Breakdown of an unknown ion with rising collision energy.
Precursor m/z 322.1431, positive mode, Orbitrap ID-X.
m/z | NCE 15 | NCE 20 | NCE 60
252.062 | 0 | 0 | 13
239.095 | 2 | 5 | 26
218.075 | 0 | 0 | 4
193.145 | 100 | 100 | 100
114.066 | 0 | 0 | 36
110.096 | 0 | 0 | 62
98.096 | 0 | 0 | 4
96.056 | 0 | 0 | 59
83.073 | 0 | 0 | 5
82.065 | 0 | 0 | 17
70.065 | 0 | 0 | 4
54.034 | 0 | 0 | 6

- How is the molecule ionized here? [M+H]+
- Annotate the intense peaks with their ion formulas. 239.095 C12H16ClN2O+; 193.145 C10H17N4+; 110.096 C7H12N+; 96.056 C4H6N3+; 82.065 C5H8N+
- Candidate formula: C15H20ClN5O
- Give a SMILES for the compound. Cn1ncnc1CN1CCC(COc2ccncc2Cl)CC1
- Name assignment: 3-chloro-4-({1-[(1-methyl-1H-1,2,4-triazol-5-yl)methyl]piperidin-4-yl}methoxy)pyridine
